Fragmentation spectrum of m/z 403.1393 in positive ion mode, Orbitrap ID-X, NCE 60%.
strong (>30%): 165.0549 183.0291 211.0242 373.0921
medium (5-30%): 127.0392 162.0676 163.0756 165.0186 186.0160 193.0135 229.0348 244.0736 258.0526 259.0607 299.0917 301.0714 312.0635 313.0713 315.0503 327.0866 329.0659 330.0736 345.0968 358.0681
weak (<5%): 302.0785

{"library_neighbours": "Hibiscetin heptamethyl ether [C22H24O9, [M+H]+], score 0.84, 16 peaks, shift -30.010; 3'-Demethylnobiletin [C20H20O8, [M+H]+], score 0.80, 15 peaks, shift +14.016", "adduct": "[M+H]+", "formula": "C21H22O8", "np_class": "Shikimates and Phenylpropanoids / Flavonoids / Flavones", "smiles": "COc1ccc(-c2cc(=O)c3c(OC)c(OC)c(OC)c(OC)c3o2)cc1OC", "name": "Nobiletin", "reported_from": "Citrus reticulata, Citrus deliciosa, Citrus unshiu and 29 more"}
